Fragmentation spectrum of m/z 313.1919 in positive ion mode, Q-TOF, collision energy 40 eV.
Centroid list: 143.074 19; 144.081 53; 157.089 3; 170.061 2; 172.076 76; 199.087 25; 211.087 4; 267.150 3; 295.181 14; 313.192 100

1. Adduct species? [M+H]+
2. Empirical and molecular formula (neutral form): C19H24N2O2
3. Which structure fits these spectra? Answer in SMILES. CCCC1(O)CCN(C(=O)c2ccc3nc(C)ccc3c2)CC1
